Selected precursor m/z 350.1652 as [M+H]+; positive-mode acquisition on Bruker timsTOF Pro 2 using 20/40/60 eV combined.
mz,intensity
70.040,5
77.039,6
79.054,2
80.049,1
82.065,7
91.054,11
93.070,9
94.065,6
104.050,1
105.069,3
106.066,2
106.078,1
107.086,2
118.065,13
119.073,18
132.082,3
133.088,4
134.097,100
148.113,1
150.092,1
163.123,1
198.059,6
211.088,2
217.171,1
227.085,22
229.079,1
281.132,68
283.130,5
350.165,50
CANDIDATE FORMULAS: C11H26F2N3O5P (+0.3 ppm), C16H23N5O2S (+1.9 ppm), C17H24N3O3P (+6.9 ppm), C16H20FN5O3 (+8.3 ppm); 53 CHNOPSFCl formulas within 10 ppm
FORMULA: C16H23N5O2S
PRECURSOR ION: C16H24N5O2S+
DIAGNOSTIC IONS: 77.039 = phenyl
SMILES: Cc1ccc(S(=O)(=O)N2CCC(n3cncn3)CC2)cc1N(C)C
